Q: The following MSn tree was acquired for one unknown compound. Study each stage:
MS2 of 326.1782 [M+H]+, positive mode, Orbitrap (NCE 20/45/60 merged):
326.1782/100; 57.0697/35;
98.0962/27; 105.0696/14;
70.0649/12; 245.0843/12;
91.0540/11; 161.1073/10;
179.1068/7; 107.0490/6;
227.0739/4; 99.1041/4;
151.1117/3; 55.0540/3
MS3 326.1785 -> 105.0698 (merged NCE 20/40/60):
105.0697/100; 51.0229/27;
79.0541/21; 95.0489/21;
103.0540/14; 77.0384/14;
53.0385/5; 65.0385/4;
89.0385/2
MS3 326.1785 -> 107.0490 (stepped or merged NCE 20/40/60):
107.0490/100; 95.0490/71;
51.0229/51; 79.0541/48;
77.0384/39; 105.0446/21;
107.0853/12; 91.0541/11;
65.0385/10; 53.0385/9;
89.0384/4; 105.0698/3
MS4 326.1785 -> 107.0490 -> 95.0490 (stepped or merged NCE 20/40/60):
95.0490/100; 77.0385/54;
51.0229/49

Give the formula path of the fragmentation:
C17H28NO3S+ -(C10H21NO2S)-> C7H7O+ -(C)-> C6H7O+
1. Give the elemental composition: C17H27NO3S
2. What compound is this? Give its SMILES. COc1ccc(S(=O)(=O)N2CCCCCC2)cc1C(C)(C)C
